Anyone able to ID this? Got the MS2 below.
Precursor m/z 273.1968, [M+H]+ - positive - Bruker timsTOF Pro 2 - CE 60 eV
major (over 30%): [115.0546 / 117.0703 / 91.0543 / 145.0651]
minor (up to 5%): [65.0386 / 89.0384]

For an [M+H]+ ion, the uncharged species has mass 273.1968 - 1.0073 = 272.1895 Da.
Of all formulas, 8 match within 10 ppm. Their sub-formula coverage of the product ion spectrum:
C17H24N2O +2.4 ppm, 100%
C15H29O2P -3.6 ppm, 1%
C7H22F2N8O +3.9 ppm, 13%
C12H24F4N2 +7.2 ppm, 13%
C10H21FN8 +8.1 ppm, 33%
Result: C17H24N2O explains the most MS/MS signal at +2.4 ppm, RDBE 7.
Product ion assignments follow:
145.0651 C10H9O+, loss of C7H16N2
117.0703 C9H9+, loss of C8H16N2O
115.0546 C9H7+, loss of C8H18N2O
91.0543 C7H7+, loss of C10H18N2O; benzyl/tropylium
Matched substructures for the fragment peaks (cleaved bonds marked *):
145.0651 *C(=O)c1ccc2c(c1)CCC2
117.0703 *c1ccc2c(c1)CCC2
115.0546 *c1ccc2c(c1)CCC2
The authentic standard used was N-[2-cyclopropyl-2-(dimethylamino)ethyl]-2,3-dihydro-1H-indene-5-carboxamide, C17H24N2O, SMILES CN(C)C(CNC(=O)c1ccc2c(c1)CCC2)C1CC1.
